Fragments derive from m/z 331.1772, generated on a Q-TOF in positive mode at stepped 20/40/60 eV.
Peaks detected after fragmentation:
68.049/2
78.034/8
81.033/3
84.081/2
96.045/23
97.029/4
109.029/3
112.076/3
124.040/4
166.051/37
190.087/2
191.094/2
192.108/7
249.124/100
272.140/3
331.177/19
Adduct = [M+H]+
Formula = C17H22N4O3
Smiles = CC(=O)NCc1ccc(C(=O)N2CCCC2Cn2cc(C)cn2)o1
Name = N-[(5-{2-[(4-methyl-1H-pyrazol-1-yl)methyl]pyrrolidine-1-carbonyl}furan-2-yl)methyl]acetamide
